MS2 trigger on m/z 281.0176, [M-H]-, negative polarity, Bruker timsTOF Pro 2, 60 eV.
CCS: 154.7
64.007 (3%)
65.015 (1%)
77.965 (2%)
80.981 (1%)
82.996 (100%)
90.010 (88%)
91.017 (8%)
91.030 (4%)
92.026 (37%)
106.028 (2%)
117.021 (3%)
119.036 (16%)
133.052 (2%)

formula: C10H10N4O2S2
fragments: 119.036 C5H3N4-, 117.021 C5HN4-, 92.026 C4H2N3-, 91.030 C5H3N2-, 90.010 C4N3-, 82.996 C4H3S-
groups: nitrile, sulfonamide, thiophene, pyrazole
smiles: N#Cc1cnn(CC)c1NS(=O)(=O)c1cccs1
